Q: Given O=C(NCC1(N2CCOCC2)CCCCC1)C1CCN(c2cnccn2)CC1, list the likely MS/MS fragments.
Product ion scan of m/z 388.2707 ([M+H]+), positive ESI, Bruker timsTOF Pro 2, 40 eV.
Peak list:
m/z 88.0761 | 4; 95.0859 | 9; 108.0562 | 18; 162.1036 | 38; 172.0877 | 2; 190.0982 | 100; 207.1252 | 9; 301.2041 | 21
